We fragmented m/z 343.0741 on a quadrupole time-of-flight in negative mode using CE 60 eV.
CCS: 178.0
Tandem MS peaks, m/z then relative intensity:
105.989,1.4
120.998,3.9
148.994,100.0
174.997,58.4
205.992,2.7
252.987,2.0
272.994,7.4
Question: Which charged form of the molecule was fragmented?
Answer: [M-H]-
Question: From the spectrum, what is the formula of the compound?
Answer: C15H15F3N2O2S
Question: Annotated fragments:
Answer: 148.994 C7H3NOS-
Question: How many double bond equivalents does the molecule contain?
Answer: 8
Question: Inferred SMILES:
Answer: C=CCN(CC(F)(F)F)C(=O)c1ccc2c(c1)NC(=O)CCS2
